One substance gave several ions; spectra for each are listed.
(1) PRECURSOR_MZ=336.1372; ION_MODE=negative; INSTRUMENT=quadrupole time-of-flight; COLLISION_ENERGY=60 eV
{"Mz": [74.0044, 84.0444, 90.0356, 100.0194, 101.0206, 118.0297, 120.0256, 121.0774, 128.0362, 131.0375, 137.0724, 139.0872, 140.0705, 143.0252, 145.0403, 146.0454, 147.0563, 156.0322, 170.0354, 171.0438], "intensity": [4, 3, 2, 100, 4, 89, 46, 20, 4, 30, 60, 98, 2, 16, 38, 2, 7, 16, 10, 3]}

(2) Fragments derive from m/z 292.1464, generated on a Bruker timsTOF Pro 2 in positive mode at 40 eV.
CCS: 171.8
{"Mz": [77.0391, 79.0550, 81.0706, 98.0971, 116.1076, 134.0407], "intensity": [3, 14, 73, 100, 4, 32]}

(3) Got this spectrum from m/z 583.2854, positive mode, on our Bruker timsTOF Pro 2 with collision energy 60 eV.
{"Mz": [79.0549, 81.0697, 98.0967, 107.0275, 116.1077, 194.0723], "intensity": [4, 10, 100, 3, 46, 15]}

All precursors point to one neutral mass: 291.1390 from 336.1372 as [M+HCOO]-; 291.1391 from 292.1464 as [M+H]+; 291.1391 from 583.2854 as [2M+H]+.
FORMULA: C15H18FN3O2
FRAGMENTS: from the [2M+H]+ precursor, 194.0723 C9H9FN3O+; 116.1077 C6H14NO+; 98.0967 C6H12N+; 81.0697 C6H9+
SMILES: N(Cc1cc(C#N)ccc1F)C(=O)NC1CCCCC1O
